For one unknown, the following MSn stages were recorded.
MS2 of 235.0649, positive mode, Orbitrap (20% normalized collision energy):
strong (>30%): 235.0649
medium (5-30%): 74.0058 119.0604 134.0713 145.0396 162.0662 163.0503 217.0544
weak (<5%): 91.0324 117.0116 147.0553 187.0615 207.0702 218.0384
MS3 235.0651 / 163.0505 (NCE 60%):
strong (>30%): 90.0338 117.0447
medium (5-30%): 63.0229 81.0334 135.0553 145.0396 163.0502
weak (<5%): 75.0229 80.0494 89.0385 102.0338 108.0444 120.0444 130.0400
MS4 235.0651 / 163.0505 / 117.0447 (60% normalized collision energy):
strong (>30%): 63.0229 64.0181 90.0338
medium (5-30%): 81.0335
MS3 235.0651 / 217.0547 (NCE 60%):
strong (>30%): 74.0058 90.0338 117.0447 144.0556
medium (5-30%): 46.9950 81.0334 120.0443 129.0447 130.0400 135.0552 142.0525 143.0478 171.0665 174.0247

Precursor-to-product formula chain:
C10H11N4OS+, minus H2O gives C10H9N4S+
Adduct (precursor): [M+H]+. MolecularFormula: C10H10N4OS. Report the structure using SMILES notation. c1(N)ccccc1-c1n[nH]c(SC)nc1=O.
